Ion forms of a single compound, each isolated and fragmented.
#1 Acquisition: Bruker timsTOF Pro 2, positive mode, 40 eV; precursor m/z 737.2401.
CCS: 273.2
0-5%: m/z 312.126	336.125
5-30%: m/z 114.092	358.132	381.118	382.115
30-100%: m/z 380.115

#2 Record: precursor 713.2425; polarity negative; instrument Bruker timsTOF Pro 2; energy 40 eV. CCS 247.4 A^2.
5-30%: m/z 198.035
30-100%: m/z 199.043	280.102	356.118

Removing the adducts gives 357.1254 from 737.2401 as [2M+Na]+; 357.1249 from 713.2425 as [2M-H]-.
Formula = C16H23NO6S
Fragments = from the [2M-H]- precursor, 356.118 C16H22NO6S-, 280.102 C14H18NO3S-, 199.043 C9H11O3S-
Smiles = COCC1(C(=O)O)CCCN1S(=O)(=O)c1ccc(OC)c(C)c1C
